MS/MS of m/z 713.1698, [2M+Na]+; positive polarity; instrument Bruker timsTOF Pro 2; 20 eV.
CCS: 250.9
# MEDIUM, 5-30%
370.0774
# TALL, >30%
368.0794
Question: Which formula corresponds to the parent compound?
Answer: C15H15N5O3S
